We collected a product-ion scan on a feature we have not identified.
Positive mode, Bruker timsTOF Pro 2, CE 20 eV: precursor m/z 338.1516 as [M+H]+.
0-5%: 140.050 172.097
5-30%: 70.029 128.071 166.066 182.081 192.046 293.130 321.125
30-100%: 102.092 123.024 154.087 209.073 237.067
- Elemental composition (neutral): C16H20FN3O4
- Identify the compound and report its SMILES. CCOC1CN(C(=O)C(CC(N)=O)NC(=O)c2ccccc2F)C1
